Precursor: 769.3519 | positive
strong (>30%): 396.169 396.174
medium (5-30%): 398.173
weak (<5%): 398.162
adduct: [2M+Na]+
formula: C20H27N3O2S
instrument: Bruker timsTOF Pro 2
collision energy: 60 eV
ccs: 273.0
